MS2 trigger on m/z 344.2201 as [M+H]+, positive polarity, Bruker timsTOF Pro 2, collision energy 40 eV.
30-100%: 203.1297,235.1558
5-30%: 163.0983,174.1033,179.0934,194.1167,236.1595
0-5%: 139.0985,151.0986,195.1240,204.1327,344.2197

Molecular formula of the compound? C17H25N7O. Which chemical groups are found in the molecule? methoxy, aniline nitrogen, pyrrolidine, pyrimidine. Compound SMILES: COC1CC(CNc2nccc(C)n2)N(c2cc(N(C)C)ncn2)C1.
